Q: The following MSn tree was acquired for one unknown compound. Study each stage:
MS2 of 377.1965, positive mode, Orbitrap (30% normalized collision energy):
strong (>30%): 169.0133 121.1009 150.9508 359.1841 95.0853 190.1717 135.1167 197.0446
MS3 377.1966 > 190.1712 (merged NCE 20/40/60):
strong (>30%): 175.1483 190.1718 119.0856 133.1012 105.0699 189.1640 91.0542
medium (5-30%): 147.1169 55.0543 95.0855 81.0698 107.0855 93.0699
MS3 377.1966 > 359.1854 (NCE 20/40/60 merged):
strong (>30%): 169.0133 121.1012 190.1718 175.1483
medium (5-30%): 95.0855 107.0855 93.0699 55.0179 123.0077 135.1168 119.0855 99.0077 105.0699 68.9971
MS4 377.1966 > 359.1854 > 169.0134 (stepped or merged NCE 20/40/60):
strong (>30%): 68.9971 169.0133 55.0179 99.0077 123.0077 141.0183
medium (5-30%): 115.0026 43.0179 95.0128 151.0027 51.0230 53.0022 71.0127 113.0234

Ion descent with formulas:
C21H29O6+ -(C7H7O6)-> C14H22+
C21H29O6+ -(H2O)-> C21H27O5+ -(C14H22)-> C7H5O5+
ADDUCT: [M+H]+
FORMULA: C21H28O6
CLASS: Naphthopyrans
SMILES: CC12CCC3C(C)(C)C(O)CCC3(C)C1Cc1c(oc(C(=O)O)cc1=O)O2
